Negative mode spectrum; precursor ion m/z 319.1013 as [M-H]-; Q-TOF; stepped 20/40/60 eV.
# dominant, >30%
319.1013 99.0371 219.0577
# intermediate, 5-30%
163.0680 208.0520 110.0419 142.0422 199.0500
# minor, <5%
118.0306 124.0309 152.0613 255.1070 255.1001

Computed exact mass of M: 320.1085. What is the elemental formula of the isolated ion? C15H13F2N4O2-. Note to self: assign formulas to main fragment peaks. 219.0577 C11H8FN2O2-, 163.0680 C9H8FN2-, 142.0422 C5H5FN3O-. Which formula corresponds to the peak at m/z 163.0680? C9H8FN2-. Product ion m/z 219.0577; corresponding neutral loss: C4H5FN2. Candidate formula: C15H14F2N4O2. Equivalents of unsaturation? 10. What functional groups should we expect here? amide; lactam; benzene ring; pyrazole; aryl fluoride. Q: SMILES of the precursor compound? Cc1[nH]nc(C(=O)NC2CCN(c3ccccc3F)C2=O)c1F.
